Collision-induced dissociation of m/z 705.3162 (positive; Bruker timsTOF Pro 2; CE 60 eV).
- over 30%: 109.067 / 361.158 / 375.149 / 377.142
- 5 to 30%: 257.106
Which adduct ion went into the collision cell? [2M+H]+
Best-fit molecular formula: C18H25ClN2O3
Assign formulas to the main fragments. 109.067 C7H9O+
Compound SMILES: CCOC1CC(NC(=O)NCCc2cccc(Cl)c2)C12CCCO2
